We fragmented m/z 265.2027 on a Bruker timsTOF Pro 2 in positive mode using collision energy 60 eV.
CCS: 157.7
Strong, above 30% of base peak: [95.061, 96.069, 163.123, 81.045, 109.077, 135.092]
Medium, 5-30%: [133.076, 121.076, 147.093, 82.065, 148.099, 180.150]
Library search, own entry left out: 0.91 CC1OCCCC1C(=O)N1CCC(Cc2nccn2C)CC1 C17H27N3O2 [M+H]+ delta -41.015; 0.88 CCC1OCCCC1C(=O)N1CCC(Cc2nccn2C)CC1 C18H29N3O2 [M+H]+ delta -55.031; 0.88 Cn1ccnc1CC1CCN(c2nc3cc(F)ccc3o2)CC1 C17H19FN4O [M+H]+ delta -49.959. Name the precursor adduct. [M+H]+. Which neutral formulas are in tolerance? C14H24N4O (+1.6 ppm), C11H25FN4O2 (-2.8 ppm), C12H29N2O2P (-4.7 ppm), C13H29ClN2O (-5.4 ppm); 6 CHNOPSFCl formulas within 10 ppm. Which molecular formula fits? C14H24N4O. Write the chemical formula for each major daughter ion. 163.123 C10H15N2+, 135.092 C8H11N2+, 133.076 C8H9N2+, 121.076 C7H9N2+, 109.077 C6H9N2+, 96.069 C5H8N2+, 95.061 C5H7N2+, 81.045 C4H5N2+. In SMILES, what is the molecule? CC(N)CC(=O)N1CCC(Cc2nccn2C)CC1.
